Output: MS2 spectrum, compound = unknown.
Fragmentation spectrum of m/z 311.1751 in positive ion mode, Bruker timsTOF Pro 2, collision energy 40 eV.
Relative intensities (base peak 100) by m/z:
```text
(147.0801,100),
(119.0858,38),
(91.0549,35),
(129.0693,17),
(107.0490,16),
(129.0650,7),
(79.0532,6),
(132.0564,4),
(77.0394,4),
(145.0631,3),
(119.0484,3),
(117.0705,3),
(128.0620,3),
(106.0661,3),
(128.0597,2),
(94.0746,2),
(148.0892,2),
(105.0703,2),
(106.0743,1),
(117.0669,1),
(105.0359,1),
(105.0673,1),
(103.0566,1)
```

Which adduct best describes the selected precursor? [M+H]+. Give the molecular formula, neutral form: C19H22N2O2. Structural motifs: amide, tertiary amine, benzene ring. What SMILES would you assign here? C=CCOc1ccc(CN(C)C(C(N)=O)c2ccccc2)cc1.
